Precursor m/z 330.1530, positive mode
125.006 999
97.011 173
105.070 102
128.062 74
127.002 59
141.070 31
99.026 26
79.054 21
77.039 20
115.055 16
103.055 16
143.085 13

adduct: [M+H]+
formula: C19H23NO2S
smiles: Cc1ccc(C(=O)NCC2(c3ccccc3C)CCOCC2)s1
instrument: Bruker timsTOF Pro 2
collision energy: 60 eV
ccs: 177.9
